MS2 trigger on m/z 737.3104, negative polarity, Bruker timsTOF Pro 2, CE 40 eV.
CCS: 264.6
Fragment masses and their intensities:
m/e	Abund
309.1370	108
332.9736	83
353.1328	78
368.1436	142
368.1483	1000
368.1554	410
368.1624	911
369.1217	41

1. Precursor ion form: [2M-H]-
2. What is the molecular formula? C21H23NO5
3. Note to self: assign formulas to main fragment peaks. 368.1483 C21H22NO5-
